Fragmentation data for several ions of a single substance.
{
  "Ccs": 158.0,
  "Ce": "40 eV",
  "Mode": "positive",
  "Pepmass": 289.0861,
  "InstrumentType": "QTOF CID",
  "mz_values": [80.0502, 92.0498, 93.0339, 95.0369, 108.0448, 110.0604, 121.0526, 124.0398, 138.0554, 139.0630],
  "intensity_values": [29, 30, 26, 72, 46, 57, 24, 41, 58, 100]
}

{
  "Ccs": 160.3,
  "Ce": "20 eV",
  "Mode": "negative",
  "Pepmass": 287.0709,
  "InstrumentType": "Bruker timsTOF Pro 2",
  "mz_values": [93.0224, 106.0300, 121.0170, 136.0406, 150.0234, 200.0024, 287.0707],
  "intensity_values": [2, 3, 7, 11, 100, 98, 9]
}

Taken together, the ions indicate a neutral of 288.0788 from 289.0861 as [M+H]+; 288.0782 from 287.0709 as [M-H]-.
FORMULA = C11H16N2O5S
FRAGMENTS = from the [M+H]+ precursor, 139.0630 C7H9NO2+; 138.0554 C7H8NO2+; 110.0604 C6H8NO+; 108.0448 C6H6NO+; 95.0369 C5H5NO+
NAME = N-(2-hydroxy-3-methoxyphenyl)morpholine-4-sulfonamide
SMILES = COc1cccc(NS(=O)(=O)N2CCOCC2)c1O
